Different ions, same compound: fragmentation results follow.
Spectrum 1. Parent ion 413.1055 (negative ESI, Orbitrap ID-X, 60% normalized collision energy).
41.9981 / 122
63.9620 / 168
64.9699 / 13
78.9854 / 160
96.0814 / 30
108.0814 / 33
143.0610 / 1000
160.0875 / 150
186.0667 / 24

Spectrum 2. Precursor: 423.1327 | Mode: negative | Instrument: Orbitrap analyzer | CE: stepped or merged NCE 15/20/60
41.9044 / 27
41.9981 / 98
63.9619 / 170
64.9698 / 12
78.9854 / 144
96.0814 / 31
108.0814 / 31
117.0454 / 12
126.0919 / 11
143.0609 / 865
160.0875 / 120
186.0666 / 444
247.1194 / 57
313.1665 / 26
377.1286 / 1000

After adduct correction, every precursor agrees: 378.1361 from 413.1055 as [M+Cl]-, 378.1345 from 423.1327 as [M+HCOO]-.
1. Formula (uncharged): C17H22N4O4S
2. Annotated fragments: from the [M+Cl]- precursor, 160.0875 C9H10N3-, 108.0814 C7H10N-, 78.9854 CH3O2S-, 63.9620 O2S-, 41.9981 CNO-
3. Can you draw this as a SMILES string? CC(NC(=O)N1CCOC2(CCS(=O)(=O)C2)C1)c1nc2ccccc2[nH]1
